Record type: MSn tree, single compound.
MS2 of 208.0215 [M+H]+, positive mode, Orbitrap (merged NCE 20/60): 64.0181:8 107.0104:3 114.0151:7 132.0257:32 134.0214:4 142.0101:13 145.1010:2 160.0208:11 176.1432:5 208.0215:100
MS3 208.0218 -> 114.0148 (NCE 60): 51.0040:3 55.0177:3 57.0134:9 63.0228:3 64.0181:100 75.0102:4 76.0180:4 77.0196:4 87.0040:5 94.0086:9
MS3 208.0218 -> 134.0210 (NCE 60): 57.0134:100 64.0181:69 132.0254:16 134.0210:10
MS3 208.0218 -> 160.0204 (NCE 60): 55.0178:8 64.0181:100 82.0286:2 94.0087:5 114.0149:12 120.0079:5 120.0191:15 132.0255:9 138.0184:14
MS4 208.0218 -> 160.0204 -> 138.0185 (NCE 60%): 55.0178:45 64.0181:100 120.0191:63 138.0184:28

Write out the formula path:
C7H5F3NO3+ -(C2H3FO3)-> C5H2F2N+
C7H5F3NO3+ -(C2H2O3)-> C5H3F3N+
C7H5F3NO3+ -(CHFO)-> C6H4F2NO2+
What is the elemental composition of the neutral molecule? C7H4F3NO3
Any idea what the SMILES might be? O=C(O)c1ccc(C(F)(F)F)[nH]c1=O
